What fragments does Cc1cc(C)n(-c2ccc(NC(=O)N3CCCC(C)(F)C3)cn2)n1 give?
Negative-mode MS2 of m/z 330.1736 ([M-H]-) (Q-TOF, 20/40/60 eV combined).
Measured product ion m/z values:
>30%:
213.0784, 310.1676
5-30%:
187.0993, 330.1731
CCS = 200.2
